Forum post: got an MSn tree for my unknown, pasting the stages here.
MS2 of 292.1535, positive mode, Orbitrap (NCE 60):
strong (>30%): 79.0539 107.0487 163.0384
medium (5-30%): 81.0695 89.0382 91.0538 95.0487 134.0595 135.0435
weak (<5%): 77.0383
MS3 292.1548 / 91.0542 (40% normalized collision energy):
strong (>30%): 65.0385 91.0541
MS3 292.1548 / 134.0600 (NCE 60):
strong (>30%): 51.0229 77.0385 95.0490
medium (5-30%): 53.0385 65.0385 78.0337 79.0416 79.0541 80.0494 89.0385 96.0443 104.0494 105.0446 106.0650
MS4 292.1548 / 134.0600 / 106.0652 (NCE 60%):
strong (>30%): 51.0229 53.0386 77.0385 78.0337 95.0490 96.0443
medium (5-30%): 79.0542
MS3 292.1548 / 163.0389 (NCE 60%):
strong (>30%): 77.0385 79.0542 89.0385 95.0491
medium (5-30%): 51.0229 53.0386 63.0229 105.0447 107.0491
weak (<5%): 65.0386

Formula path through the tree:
C16H22NO4+, minus C9H15NO4 gives C7H7+
C16H22NO4+, minus C8H14O3 gives C8H8NO+, minus CO gives C7H8N+
C16H22NO4+, minus C7H15NO gives C9H7O3+
- Precursor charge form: [M+H]+
- State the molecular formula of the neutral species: C16H21NO4
- Propose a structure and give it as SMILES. COC1CCCCC1NC(=O)c1cccc(CC(=O)O)c1
